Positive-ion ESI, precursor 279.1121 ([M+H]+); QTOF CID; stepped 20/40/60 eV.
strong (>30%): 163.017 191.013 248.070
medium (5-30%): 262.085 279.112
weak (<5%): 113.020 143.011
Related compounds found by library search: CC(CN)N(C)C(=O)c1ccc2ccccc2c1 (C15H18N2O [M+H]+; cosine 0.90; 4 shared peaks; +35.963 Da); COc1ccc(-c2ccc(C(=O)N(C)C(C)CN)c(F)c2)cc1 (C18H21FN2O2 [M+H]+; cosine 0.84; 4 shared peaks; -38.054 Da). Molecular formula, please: C12H14F4N2O. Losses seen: H3N (ammonia) to 262.085, CH5N (methylamine) to 248.070. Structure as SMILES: FC(F)(F)c1cc(F)cc(C(=O)N(C)C(C)CN)c1.
